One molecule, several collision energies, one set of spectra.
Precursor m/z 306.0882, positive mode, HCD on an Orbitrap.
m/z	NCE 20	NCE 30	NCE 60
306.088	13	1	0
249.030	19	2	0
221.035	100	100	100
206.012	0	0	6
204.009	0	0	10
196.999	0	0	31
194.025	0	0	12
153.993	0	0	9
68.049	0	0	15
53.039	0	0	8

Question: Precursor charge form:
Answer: [M+H]+
Question: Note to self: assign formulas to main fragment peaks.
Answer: 249.030 C9H8F3N2OS+, 221.035 C8H8F3N2S+, 194.025 C7H7F3NS+, 68.049 C4H6N+
Question: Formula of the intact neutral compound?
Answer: C12H14F3N3OS
Question: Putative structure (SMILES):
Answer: O=C(NC1CC1)C1CCCN1c1ncc(C(F)(F)F)s1
